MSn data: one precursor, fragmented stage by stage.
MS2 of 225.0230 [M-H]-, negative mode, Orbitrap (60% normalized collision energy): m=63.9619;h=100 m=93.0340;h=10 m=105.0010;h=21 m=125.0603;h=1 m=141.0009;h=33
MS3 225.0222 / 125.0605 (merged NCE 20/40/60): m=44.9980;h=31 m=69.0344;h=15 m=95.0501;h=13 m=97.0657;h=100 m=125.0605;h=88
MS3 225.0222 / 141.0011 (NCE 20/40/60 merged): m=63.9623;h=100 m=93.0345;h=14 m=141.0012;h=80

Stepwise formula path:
C10H9O4S-, minus C4H4O2 gives C6H5O2S-
{"formula": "C10H10O4S", "smiles": "c1ccccc1S(=O)(=O)C1(C(=O)O)CC1"}
